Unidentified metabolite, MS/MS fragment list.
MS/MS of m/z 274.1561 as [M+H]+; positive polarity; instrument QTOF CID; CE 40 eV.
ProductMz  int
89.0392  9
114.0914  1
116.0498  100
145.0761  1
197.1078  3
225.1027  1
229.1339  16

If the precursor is [M+H]+, then M = 274.1561 - 1.0073 = 273.1488 Da.
Neutral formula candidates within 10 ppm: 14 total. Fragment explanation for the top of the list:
C13H24NO3P -2.0 ppm, 17%
C15H19N3O2 +4.0 ppm, 99%
C8H16FN9O +9.7 ppm, 23%
Most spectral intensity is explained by C15H19N3O2; it sits at +4.0 ppm with RDBE 8.
Annotated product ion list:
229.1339 C14H17N2O+, loss of formamide (or NH3 + CO) (CH3NO)
197.1078 C13H13N2+, loss of C2H7NO2
116.0498 C8H6N+, loss of C7H14N2O2
89.0392 C7H5+, loss of C8H15N3O2
Putative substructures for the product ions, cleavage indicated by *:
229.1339 *C1(COC)CCCN1Cc1ccc(C#N)cc1
197.1078 *CC1(*)CCCN1Cc1ccc(C#N)cc1
116.0498 *Cc1ccc(C#N)cc1
89.0392 *Cc1ccc(*)cc1
Verdict: 1-[(4-cyanophenyl)methyl]-2-(methoxymethyl)pyrrolidine-2-carboxamide, formula C15H19N3O2, SMILES COCC1(C(N)=O)CCCN1Cc1ccc(C#N)cc1.
